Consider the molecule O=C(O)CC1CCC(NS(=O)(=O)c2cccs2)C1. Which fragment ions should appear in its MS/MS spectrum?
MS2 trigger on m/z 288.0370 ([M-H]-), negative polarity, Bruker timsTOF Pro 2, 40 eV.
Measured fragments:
63.9620 2
77.9647 30
82.9953 34
96.9981 8
146.9578 9
161.9691 100
244.0452 6
270.0276 2
